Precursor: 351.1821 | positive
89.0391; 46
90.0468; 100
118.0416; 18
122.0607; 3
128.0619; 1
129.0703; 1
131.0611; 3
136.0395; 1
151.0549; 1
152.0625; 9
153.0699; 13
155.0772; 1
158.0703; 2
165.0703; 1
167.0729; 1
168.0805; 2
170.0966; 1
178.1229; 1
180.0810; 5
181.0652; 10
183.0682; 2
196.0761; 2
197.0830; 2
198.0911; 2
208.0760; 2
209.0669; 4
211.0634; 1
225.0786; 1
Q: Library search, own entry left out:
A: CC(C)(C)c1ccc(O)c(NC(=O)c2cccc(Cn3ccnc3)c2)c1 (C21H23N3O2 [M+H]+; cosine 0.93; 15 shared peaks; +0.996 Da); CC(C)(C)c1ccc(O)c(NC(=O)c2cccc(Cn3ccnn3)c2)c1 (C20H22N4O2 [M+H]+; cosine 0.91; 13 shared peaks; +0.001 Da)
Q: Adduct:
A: [M+H]+
Q: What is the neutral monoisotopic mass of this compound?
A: 350.1743
Q: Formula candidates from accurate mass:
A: C20H22N4O2 (+1.6 ppm), C16H28ClFN2O3 (-6.9 ppm), C17H32ClO3P (-8.4 ppm); 48 CHNOPSFCl formulas within 10 ppm
Q: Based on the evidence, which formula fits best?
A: C20H22N4O2
Q: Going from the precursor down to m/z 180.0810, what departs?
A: C7H13N3O2
Q: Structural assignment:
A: c1c(C(C)(C)C)ccc(O)c1NC(=O)c1cccc(Cn2cncn2)c1
Q: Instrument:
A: Bruker timsTOF Pro 2
Q: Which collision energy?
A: 60 eV
Q: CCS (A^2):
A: 199.9
